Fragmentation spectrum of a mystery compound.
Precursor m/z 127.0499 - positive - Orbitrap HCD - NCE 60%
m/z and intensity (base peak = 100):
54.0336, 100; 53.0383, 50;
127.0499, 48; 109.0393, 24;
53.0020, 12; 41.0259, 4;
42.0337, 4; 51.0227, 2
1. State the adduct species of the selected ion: [M+H]+
2. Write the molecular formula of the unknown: C5H6N2O2
3. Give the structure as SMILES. Cc1cc(C(=O)O)n[nH]1
